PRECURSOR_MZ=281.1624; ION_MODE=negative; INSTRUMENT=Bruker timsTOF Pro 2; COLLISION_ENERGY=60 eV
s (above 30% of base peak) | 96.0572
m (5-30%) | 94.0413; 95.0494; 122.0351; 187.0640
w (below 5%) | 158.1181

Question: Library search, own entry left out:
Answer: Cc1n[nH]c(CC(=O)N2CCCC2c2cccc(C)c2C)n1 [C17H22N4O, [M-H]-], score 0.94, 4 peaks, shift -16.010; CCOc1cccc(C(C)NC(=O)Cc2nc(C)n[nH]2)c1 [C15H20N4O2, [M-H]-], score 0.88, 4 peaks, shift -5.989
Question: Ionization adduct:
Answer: [M-H]-
Question: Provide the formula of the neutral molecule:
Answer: C13H22N4O3
Question: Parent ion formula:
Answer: C13H21N4O3-
Question: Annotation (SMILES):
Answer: Cc1n[nH]c(CC(=O)NCC(CC(=O)O)CC(C)C)n1
